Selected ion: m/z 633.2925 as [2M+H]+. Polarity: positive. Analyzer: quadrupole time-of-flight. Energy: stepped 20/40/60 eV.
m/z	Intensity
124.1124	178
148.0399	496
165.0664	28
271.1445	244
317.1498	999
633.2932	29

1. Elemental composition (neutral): C17H20N2O4
2. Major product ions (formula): 317.1498 C17H21N2O4+; 271.1445 C16H19N2O2+; 148.0399 C8H6NO2+; 124.1124 C8H14N+
3. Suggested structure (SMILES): c1cc(C(=O)N2C(C(=O)O)CC3CCCCC32)ccc1C(N)=O
